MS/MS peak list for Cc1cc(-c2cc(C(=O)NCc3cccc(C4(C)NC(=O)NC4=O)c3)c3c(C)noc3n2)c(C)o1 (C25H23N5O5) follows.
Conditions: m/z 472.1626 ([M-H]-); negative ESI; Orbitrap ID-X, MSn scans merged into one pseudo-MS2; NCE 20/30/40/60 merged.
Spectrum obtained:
158.061[100] = C10H8NO-
472.163[88] = C25H22N5O5-
41.998[63] = CNO-
429.157[61] = C24H21N4O4-
270.088[47] = C14H12N3O3-
186.056[38] = C11H8NO2-
244.072[34] = C12H10N3O3-
227.082[20] = C13H11N2O2-
65.003[15]
201.067[11] = C11H9N2O2-
114.035[6] = C8H4N-
412.131[5] = C24H18N3O4-
213.066[5] = C12H9N2O2-
371.115[4]
171.032[4]
173.072[4] = C10H9N2O-
200.072[4]
89.040[4] = C7H5-
116.050[4] = C8H6N-
